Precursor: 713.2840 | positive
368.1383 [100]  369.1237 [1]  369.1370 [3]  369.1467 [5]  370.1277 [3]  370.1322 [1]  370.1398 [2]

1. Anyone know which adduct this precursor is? [2M+Na]+
2. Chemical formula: C13H23N5O4S
3. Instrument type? Bruker timsTOF Pro 2
4. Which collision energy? 60 eV
5. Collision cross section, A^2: 247.0
